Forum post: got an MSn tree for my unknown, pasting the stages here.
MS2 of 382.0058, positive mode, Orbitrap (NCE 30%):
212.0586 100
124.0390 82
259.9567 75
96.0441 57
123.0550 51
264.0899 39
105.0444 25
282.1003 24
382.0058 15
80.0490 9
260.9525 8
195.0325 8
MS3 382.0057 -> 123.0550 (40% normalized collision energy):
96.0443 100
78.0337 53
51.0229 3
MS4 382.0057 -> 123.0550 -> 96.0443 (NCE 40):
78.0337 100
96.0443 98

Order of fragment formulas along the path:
C14H13IN3O2+ -(C8H6INO)-> C6H7N2O+ -(CHN)-> C5H6NO+
Question: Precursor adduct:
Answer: [M+H]+
Question: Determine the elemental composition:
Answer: C14H12IN3O2
Question: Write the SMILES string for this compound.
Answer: COc1ccc(C=NNC(=O)c2ccccn2)cc1I
Question: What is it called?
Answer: N-[(E)-(3-iodo-4-methoxyphenyl)methylideneamino]pyridine-2-carboxamide
